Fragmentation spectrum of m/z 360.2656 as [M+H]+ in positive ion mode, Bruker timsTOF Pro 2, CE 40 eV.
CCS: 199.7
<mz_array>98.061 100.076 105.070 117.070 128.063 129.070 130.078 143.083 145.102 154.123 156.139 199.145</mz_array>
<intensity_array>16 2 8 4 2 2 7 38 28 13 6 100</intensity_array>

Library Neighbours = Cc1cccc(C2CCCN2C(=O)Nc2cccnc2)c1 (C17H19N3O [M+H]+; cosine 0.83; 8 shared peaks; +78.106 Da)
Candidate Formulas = C21H33N3O2 (+2.9 ppm), C16H33F4N3O (+6.5 ppm), C26H33N (-8.3 ppm); 14 CHNOPSFCl formulas within 10 ppm
Formula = C21H33N3O2
Fragments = 199.145 C10H19N2O2+, 156.139 C9H18NO+, 154.123 C9H16NO+, 145.102 C11H13+, 143.083 C6H11N2O2+, 130.078 C10H10+, 105.070 C8H9+, 98.061 C5H8NO+
Diagnostic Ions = 100.076 = methylene-morpholinium
Smiles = Cc1ccc(CC2CN(C(=O)NCC3CN(CC(C)C)CCO3)C2)cc1
